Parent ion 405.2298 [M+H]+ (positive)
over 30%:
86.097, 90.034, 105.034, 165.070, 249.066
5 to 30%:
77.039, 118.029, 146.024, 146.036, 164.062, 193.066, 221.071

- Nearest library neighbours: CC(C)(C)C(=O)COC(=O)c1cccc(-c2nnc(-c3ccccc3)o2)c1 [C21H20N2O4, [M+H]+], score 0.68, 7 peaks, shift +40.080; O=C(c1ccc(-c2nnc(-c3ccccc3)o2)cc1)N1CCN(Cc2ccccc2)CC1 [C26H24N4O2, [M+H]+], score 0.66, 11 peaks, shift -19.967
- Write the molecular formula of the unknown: C24H28N4O2
- What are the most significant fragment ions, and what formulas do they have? 249.066 C15H9N2O2+, 221.071 C14H9N2O+, 118.029 C7H4NO+, 105.034 C7H5O+, 90.034 C6H4N+, 86.097 C5H12N+, 77.039 C6H5+
- Structure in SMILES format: CC(C)(CNC(=O)c1ccc(-c2nnc(-c3ccccc3)o2)cc1)N1CCCCC1
- Instrument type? Bruker timsTOF Pro 2
- CE: 60 eV
- CCS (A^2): 212.8
